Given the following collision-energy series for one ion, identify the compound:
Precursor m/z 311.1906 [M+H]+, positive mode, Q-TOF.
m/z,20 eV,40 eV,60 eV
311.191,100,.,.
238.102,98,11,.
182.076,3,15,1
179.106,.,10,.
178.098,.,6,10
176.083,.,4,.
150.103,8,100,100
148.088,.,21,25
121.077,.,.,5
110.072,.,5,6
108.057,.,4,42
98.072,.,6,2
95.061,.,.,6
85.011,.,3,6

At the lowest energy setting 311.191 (C15H27N4OS+) is the base peak; at the highest, 150.103 (C8H12N3+) is.
fragments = 238.102 C11H16N3OS+; 182.076 C8H12N3S+; 150.103 C8H12N3+; 148.088 C8H10N3+; 108.057 C5H6N3+
formula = C15H26N4OS
smiles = CCN(CC)CCSC1CCCN(c2cnn(C)c2)C1=O
